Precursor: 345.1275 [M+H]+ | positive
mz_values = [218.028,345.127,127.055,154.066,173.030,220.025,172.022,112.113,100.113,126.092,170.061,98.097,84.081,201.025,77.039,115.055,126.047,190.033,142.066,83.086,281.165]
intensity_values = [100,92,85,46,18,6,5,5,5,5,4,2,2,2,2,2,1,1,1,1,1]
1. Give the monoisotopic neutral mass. 344.1195
2. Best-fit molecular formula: C18H20N2O3S
3. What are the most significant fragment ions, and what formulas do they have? 218.028 C11H8NO2S+; 173.030 C10H7NS+; 172.022 C10H6NS+; 154.066 C11H8N+; 127.055 C10H7+; 126.092 C7H12NO+; 112.113 C7H14N+; 100.113 C6H14N+
4. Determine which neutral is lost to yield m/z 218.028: C7H13NO
5. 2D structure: CC1CCCN(C(=O)CN2c3cccc4cccc(c34)S2(=O)=O)C1
6. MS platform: Bruker timsTOF Pro 2
7. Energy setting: 20/40/60 eV combined
8. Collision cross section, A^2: 177.9
